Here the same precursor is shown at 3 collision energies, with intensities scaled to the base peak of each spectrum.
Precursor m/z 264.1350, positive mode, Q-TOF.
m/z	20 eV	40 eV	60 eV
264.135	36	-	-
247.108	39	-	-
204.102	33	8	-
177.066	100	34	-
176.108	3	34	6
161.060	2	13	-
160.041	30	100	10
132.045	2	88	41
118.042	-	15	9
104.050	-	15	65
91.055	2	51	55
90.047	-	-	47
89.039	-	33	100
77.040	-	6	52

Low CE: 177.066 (C9H9N2O2+) most intense. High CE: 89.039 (C7H5+) most intense.
By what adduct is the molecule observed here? [M+H]+. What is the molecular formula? C13H17N3O3. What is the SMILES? N(Cc1ccc(C(=O)N2CCOCC2)cc1)C(N)=O. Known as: {[4-(morpholine-4-carbonyl)phenyl]methyl}urea.
